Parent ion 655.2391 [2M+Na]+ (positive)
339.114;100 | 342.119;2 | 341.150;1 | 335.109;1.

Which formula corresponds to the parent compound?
C17H20N2O2S
Which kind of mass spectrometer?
Bruker timsTOF Pro 2
Energy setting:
20 eV
CCS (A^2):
257.4
